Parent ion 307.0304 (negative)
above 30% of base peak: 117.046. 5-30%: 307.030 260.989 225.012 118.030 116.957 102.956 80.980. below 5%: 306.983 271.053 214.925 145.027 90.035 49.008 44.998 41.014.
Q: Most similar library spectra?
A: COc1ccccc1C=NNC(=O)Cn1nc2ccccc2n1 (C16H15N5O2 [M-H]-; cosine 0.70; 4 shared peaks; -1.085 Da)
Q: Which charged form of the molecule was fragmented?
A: [M-H]-
Q: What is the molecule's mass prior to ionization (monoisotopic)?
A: 308.0386
Q: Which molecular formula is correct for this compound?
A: C14H13ClN2O2S
Q: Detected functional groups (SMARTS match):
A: amide, benzene ring, thiophene, aryl chloride
Q: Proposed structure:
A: CCOc1ccccc1C=NNC(=O)c1ccc(Cl)s1
Q: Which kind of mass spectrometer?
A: Orbitrap ID-X, MSn scans merged into one pseudo-MS2
Q: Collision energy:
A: NCE 20/30/40/60 merged
